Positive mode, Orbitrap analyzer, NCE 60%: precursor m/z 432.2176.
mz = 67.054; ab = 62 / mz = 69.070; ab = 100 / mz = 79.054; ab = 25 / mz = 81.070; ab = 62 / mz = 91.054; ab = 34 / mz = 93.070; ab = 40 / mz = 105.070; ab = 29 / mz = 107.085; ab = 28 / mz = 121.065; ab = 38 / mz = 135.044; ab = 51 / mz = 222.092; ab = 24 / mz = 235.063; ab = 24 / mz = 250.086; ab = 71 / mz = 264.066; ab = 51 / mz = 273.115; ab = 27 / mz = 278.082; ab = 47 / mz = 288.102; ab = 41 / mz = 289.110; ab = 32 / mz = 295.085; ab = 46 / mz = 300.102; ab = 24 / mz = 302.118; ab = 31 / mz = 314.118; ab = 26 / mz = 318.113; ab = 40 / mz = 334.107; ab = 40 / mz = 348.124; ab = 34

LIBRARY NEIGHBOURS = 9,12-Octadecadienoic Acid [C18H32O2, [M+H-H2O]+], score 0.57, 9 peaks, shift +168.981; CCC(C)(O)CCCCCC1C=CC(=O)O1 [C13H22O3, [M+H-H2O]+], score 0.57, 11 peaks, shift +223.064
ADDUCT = [M+H-H2O]+
CANDIDATE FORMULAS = C20H28F5N5O (-1.1 ppm), C17H35ClF3N5OS (+1.3 ppm), C27H31NO5 (+1.5 ppm), C15H35N3O12 (-2.6 ppm), C20H28FN7O4 (+4.9 ppm); 64 CHNOPSFCl formulas within 5 ppm
FORMULA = C27H31NO5
PRECURSOR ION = C27H30NO4+
SMILES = c12c(ccc3c1C(O)(c1ccc(OC)cc1)C(OC)C(=O)N3)C=CC(C)(CCC=C(C)C)O2
